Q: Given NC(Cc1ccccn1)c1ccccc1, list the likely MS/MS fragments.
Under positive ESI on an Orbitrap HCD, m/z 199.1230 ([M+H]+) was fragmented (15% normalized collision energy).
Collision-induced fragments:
94.0650 / 0.32 C6H8N+
106.0650 / 0.09 C7H8N+
182.0967 / 1.00 C13H12N+
199.1234 / 0.05 C13H15N2+
